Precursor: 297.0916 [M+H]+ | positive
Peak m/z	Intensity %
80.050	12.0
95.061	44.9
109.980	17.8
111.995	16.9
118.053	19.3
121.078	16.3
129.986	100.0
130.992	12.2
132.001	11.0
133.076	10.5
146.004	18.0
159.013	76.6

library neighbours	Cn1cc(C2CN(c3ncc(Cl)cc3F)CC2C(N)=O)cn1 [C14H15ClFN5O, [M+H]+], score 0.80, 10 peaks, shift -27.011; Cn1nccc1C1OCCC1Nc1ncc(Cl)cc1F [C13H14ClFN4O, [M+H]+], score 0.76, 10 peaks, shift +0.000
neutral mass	296.0840
candidate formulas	C13H14ClFN4O (+1.0 ppm), C15H18Cl2N2 (-1.3 ppm), C9H16N2O9 (-4.2 ppm), C15H14F2O4 (-5.7 ppm); 47 CHNOPSFCl formulas within 10 ppm
formula	C13H14ClFN4O
groups	pyridine; pyrazole; aryl fluoride; aryl chloride
smiles	Cn1cc(C2OCCC2Nc2ncc(Cl)cc2F)cn1
instrument	Bruker timsTOF Pro 2
collision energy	60 eV
ccs	167.6
